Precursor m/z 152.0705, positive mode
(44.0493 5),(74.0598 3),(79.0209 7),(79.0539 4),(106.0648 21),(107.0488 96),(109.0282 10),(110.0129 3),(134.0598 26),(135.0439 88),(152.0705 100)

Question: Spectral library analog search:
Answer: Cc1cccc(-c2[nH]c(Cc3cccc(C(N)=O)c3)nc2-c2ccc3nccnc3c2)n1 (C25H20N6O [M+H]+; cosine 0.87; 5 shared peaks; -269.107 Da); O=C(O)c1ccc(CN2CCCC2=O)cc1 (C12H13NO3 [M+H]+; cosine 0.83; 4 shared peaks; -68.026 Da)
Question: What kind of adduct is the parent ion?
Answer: [M+H-H2O]+
Question: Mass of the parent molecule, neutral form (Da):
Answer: 169.0739
Question: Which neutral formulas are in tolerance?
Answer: C8H11NO3 (-0.6 ppm), C6H13F2NS (+0.7 ppm)
Question: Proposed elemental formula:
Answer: C8H11NO3
Question: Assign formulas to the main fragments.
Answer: 135.0439 C8H7O2+, 134.0598 C8H8NO+, 109.0282 C6H5O2+, 107.0488 C7H7O+, 106.0648 C7H8N+, 79.0539 C6H7+, 44.0493 C2H6N+
Question: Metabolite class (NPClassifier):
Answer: Alkaloids / Tyrosine alkaloids / Phenylethylamines
Question: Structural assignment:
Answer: NCC(O)c1ccc(O)c(O)c1
Question: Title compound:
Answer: norepinephrine
Question: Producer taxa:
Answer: Vicia faba, Portulaca oleracea, Homo sapiens, Portulaca grandiflora
Question: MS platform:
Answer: Orbitrap ID-X
Question: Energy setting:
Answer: 20% (normalized)
